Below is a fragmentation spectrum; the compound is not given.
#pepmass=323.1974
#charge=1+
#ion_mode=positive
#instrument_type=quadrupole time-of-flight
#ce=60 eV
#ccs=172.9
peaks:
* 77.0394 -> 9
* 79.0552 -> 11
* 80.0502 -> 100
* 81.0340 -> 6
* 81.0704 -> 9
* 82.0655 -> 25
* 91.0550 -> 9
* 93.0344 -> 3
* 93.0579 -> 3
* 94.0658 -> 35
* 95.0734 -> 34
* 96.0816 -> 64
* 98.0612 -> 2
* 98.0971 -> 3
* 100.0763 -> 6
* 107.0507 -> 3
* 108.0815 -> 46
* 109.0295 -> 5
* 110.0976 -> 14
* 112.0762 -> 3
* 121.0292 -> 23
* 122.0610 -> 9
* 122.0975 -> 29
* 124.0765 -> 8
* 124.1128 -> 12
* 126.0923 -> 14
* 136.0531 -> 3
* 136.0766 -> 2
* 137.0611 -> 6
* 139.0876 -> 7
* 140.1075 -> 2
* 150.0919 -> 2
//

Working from [M+H]+: M = 323.1974 - 1.0073 = 322.1901 Da.
23 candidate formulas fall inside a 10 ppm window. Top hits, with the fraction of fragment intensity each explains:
C17H26N2O4 +2.7 ppm, 100%
C15H23FN6O -5.0 ppm, 93%
C17H27ClN4 -7.1 ppm, 88%
C17H26N2O4 accounts for m/z 121.0292 as C7H5O2+, something the runner-up C15H23FN6O cannot do.
Given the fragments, C17H26N2O4 is the most plausible formula (+2.7 ppm; RDBE 6).
Fragment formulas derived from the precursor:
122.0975 C8H12N+, loss of C9H15NO4
121.0292 C7H5O2+, loss of C10H22N2O2
110.0976 C7H12N+, loss of C10H15NO4
108.0815 C7H10N+, loss of C10H17NO4
96.0816 C6H10N+, loss of C11H17NO4
95.0734 C6H9N+, loss of C11H18NO4
94.0658 C6H8N+, loss of C11H19NO4
82.0655 C5H8N+, loss of C12H19NO4
80.0502 C5H6N+, loss of C12H21NO4
Identification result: 2-{1-[2-(2-ethoxyphenoxy)ethyl]-3-hydroxypiperidin-3-yl}acetamide (C17H26N2O4) with SMILES C1CN(CCOc2ccccc2OCC)CC(O)(CC(N)=O)C1.
